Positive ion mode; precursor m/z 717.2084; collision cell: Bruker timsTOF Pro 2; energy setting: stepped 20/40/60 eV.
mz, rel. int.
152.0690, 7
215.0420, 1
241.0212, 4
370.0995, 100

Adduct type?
[2M+Na]+
Formula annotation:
C14H16F3N3O4
Elucidated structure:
O=C(O)C1CCCN(C(=O)Nc2cccn(CC(F)(F)F)c2=O)C1
Compound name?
(3S)-1-{[2-oxo-1-(2,2,2-trifluoroethyl)-1,2-dihydropyridin-3-yl]carbamoyl}piperidine-3-carboxylic acid
